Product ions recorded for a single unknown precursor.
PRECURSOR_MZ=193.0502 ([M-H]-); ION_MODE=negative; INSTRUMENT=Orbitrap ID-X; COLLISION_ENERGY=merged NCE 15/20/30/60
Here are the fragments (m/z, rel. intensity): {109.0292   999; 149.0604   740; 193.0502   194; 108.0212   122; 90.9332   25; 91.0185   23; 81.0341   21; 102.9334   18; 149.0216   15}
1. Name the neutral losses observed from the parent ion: CO2 (carbon dioxide) to 149.0604
2. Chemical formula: C10H10O4
3. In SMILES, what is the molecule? CC1(C(=O)O)COc2ccccc2O1
